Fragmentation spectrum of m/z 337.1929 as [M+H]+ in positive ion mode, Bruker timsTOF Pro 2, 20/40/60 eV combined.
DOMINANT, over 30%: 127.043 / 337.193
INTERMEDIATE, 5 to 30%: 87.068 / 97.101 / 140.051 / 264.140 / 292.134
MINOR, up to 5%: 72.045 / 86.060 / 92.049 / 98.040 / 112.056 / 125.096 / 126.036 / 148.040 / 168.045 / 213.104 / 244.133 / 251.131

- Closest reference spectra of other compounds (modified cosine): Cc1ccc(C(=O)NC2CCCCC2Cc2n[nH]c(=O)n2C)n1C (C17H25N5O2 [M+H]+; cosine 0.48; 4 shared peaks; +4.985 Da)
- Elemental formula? C18H25FN2O3
- Assign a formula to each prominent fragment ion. 292.134 C16H19FNO3+; 264.140 C15H19FNO2+; 140.051 C7H7FNO+; 127.043 C6H6FNO+; 112.056 C6H7FN+; 98.040 C5H5FN+; 97.101 C7H13+; 87.068 C4H9NO+
- Anyone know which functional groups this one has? amide; benzene ring; aryl fluoride
- Record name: N-{4-[(dimethylcarbamoyl)methoxy]-2-fluorophenyl}-3-methylcyclohexane-1-carboxamide
- Give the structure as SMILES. CC1CCCC(C(=O)Nc2ccc(OCC(=O)N(C)C)cc2F)C1
